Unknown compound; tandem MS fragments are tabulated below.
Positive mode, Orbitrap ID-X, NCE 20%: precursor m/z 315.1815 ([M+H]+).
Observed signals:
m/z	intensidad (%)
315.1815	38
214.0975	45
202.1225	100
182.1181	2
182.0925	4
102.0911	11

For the [M+H]+ case the neutral comes to 315.1815 - 1.0073 = 314.1742 Da.
The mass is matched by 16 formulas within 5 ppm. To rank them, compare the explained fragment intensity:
C17H22N4O2 -0.2 ppm, 100%
C8H24FN8O2P -0.5 ppm, 97%
C10H19FN10O +4.7 ppm, 96%
C12H23ClN8 +2.6 ppm, 92%
Most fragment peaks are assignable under C17H22N4O2, so it is kept (-0.2 ppm, RDBE 9).
Peak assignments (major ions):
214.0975 C12H12N3O+, loss of C5H11NO
102.0911 C5H12NO+, loss of C12H11N3O
Pieces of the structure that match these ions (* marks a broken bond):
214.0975 *C(=O)Nc1c(C)nn(-c2ccccc2)c1C
102.0911 *NCC1CCCO1
This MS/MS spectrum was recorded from Cc1nn(-c2ccccc2)c(C)c1NC(=O)NCC1CCCO1, which has the formula C17H22N4O2.
